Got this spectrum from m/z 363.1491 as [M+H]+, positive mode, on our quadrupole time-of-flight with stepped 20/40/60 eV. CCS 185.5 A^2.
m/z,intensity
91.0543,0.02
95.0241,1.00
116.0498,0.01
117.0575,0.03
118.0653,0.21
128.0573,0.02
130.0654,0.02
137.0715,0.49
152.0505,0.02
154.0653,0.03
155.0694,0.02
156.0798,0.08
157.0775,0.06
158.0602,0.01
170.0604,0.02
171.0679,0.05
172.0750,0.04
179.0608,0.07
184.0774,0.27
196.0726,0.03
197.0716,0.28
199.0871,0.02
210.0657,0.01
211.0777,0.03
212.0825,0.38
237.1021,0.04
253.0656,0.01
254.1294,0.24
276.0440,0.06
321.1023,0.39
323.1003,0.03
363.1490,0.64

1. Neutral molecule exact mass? 362.1413
2. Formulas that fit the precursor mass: C17H22N4O3S (+1.6 ppm), C16H27ClN2O3S (-3.5 ppm), C12H29Cl2N4O2P (+3.6 ppm); 93 CHNOPSFCl formulas within 10 ppm
3. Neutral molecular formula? C17H22N4O3S
4. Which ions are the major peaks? 321.1023 C14H17N4O3S+; 276.0440 C12H10N3O3S+; 254.1294 C15H16N3O+; 212.0825 C12H10N3O+; 197.0716 C12H9N2O+; 137.0715 C7H9N2O+; 118.0653 C8H8N+; 95.0241 C4H3N2O+
5. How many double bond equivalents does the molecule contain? 9
6. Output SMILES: CCNS(=O)(=O)c1ccc2c(c1)N(C(=O)c1cnn(C(C)C)c1)CC2
7. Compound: N-ethyl-1-[1-(propan-2-yl)-1H-pyrazole-4-carbonyl]-2,3-dihydro-1H-indole-6-sulfonamide
